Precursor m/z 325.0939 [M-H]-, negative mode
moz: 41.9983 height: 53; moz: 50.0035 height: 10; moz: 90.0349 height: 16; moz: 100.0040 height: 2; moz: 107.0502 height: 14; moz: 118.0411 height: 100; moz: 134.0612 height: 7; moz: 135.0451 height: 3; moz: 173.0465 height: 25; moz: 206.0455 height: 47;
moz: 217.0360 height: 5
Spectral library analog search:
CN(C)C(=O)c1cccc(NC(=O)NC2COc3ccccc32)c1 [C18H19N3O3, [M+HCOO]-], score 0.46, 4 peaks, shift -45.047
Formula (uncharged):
C16H14N4O4
Key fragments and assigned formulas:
217.0360 C9H5N4O3-, 206.0455 C10H8NO4-, 173.0465 C8H5N4O-, 134.0612 C8H8NO-, 118.0411 C6H4N3-, 107.0502 C7H7O-, 41.9983 CNO-
Peaks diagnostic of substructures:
41.9983 = cyanate
Assigned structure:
O=C(NC(C(=O)O)n1nnc2ccccc21)OCc1ccccc1
MS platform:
Orbitrap ID-X, MSn scans merged into one pseudo-MS2
Collision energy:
stepped or merged NCE 15/20/40/60
